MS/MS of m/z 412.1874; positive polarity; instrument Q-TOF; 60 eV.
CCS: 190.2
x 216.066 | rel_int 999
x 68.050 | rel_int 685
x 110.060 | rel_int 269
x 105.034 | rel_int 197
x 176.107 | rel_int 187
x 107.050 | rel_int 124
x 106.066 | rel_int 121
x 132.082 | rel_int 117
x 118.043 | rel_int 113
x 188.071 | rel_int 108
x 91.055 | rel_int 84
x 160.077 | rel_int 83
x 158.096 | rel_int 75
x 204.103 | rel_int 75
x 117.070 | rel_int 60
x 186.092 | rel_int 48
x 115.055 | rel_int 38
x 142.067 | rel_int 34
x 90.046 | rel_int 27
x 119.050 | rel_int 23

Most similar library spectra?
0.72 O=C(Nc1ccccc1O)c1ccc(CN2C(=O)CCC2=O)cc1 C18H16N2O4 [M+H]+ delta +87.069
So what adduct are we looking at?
[M+H]+
Which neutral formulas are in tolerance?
C16H31Cl2N5O3 (-0.7 ppm), C13H27FN7O5P (+1.4 ppm), C22H25N3O5 (+1.7 ppm), C17H31FNO7P (-5.1 ppm), C21H28F2NO3P (+6.4 ppm); 113 CHNOPSFCl formulas within 10 ppm
Predicted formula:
C22H25N3O5
Fragment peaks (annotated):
216.066 C12H10NO3+; 176.107 C11H14NO+; 110.060 C6H8NO+; 105.034 C7H5O+; 68.050 C4H6N+
Which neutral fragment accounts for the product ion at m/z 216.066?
C10H16N2O2
Key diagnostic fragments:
105.034 = benzoyl; 91.055 = benzyl/tropylium
What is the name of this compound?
1-[(4-{3-[(3,5-dimethyl-1,2-oxazol-4-yl)methoxy]pyrrolidine-1-carbonyl}phenyl)methyl]pyrrolidine-2,5-dione
Top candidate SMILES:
Cc1noc(C)c1COC1CCN(C(=O)c2ccc(CN3C(=O)CCC3=O)cc2)C1
